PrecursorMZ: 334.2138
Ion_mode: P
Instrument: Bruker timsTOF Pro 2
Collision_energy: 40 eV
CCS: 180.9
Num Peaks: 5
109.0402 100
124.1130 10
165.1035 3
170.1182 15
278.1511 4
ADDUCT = [M+H]+
NEUTRAL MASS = 333.2052
PRECURSOR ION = C18H28N3O3+
FRAGMENTS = 278.1511 C14H20N3O3+; 170.1182 C9H16NO2+; 124.1130 C8H14N+; 109.0402 C5H5N2O+
NEUTRAL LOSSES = C4H8 (butene) to 278.1511
FORMULA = C18H27N3O3
RDBE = 7
GROUPS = carboxylic acid, amide, pyrrolidine, pyrazole
SMILES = C(C)(C)(C)n1ncc(C(=O)N2C(C(=O)O)CC3CCCCC32)c1C
